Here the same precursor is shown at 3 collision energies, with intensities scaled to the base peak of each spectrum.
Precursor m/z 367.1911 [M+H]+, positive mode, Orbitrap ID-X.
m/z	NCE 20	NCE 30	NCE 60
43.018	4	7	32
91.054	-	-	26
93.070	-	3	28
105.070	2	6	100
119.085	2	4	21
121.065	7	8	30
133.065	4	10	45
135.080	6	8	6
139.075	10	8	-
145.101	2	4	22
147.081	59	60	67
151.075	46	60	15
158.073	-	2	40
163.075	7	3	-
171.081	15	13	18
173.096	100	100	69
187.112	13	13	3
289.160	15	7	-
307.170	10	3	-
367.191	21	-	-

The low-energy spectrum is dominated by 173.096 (C12H13O+), the high-energy spectrum by 105.070 (C8H9+).
1. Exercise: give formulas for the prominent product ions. 289.160 C21H21O+; 187.112 C13H15O+; 173.096 C12H13O+; 171.081 C12H11O+; 158.073 C11H10O+; 151.075 C9H11O2+; 147.081 C10H11O+; 145.101 C11H13+
2. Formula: C23H26O4
3. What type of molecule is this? Steroids and steroid derivatives / Pregnane steroids
4. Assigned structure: CC(=O)OCC(=O)C1=CCC2C3CCC4=CC(=O)C=CC4(C)C3=CCC12C
